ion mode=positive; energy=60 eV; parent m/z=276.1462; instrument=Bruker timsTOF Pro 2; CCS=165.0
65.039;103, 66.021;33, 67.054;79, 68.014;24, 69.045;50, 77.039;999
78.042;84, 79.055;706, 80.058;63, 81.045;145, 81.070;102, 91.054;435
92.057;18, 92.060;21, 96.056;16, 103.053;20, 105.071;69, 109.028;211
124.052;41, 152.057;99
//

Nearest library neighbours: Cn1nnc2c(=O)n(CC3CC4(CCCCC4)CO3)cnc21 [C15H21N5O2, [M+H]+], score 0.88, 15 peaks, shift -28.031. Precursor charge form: [M+H]+. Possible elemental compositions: C13H17N5O2 (+2.5 ppm), C12H22ClN3O2 (-4.1 ppm), C13H25NOS2 (+4.2 ppm), C7H19F2N5O4 (-5.8 ppm), C10H21N5O2S (-9.7 ppm); 12 CHNOPSFCl formulas within 10 ppm. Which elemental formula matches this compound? C13H17N5O2. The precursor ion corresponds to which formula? C13H18N5O2+. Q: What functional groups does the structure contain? pyrimidine. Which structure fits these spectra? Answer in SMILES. Cn1nnc2c(=O)n(CC3CCC4(CCC4)O3)cnc21. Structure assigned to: 3-methyl-6-({5-oxaspiro[3.4]octan-6-yl}methyl)-3H,6H,7H-[1,2,3]triazolo[4,5-d]pyrimidin-7-one.
